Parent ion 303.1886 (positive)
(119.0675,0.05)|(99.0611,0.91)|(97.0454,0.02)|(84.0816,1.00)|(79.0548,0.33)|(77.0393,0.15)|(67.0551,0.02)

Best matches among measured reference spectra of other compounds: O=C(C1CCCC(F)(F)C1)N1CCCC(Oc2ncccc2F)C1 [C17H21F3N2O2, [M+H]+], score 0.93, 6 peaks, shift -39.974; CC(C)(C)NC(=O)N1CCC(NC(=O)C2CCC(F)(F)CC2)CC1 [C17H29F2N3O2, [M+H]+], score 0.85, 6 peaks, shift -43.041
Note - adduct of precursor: [M+H]+
Monoisotopic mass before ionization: 302.1806
Possible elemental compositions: C15H24F2N2O2 (+2.4 ppm), C10H25ClF2N6 (+5.3 ppm), C18H23FN2O (+6.2 ppm), C8H21F3N8O (+7.6 ppm); 15 CHNOPSFCl formulas within 10 ppm
Composition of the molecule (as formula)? C15H24F2N2O2
Rings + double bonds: 4
Report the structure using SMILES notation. CCNC(=O)C1(NC(=O)C2CCC(F)(F)CC2)CCCC1
Which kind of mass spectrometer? Bruker timsTOF Pro 2
CE: 60 eV
CCS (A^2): 170.8
